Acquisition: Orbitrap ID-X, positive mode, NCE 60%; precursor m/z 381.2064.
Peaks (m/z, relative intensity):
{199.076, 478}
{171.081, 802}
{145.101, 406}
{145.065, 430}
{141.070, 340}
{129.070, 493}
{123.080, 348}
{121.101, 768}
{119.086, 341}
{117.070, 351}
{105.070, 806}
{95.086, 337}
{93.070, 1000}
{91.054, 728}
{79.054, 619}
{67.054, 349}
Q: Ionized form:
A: [M+H-H2O]+
Q: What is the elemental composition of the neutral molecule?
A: C24H30O5
Q: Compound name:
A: beraprost
Q: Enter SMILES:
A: CC#CCC(C)C(O)C=CC1C(O)CC2Oc3c(CCCC(=O)O)cccc3C21
